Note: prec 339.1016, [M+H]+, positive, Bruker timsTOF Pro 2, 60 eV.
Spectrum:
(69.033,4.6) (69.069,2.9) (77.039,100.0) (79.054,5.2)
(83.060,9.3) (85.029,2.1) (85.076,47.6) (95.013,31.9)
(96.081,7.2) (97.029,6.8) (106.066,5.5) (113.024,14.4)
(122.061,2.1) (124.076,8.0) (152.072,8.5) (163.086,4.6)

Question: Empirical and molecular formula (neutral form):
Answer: C15H18N2O5S
Question: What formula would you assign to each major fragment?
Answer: 113.024 C5H5O3+; 95.013 C5H3O2+; 85.076 C4H9N2+; 83.060 C4H7N2+; 77.039 C6H5+
Question: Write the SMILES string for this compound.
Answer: O=C(O)C1(C(=O)N2CCN(S(=O)(=O)c3ccccc3)CC2)CC1
